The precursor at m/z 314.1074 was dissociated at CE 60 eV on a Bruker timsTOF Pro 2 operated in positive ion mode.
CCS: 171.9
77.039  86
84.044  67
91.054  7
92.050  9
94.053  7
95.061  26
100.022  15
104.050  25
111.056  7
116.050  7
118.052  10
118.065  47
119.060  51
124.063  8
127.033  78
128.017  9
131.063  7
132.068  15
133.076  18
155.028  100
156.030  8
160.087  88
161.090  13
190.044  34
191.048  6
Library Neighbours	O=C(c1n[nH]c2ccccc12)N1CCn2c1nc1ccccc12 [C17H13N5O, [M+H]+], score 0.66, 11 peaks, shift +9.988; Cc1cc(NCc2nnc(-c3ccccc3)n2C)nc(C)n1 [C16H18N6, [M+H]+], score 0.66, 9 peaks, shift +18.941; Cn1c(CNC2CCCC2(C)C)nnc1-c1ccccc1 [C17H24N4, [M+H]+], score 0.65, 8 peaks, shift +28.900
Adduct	[M+H]+
Candidate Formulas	C15H15N5OS (+1.3 ppm), C14H19NO5S (+5.5 ppm), C11H15N5O6 (-6.7 ppm), C11H18ClF6N (-9.8 ppm); 46 CHNOPSFCl formulas within 10 ppm
Formula	C15H15N5OS
Fragments	190.044 C9H8N3S+, 160.087 C9H10N3+, 155.028 C6H7N2OS+, 127.033 C5H7N2S+, 111.056 C5H7N2O+, 95.061 C5H7N2+, 92.050 C6H6N+, 77.039 C6H5+
Smiles	Cc1cc(O)nc(CSc2nnc(-c3ccccc3)n2C)n1
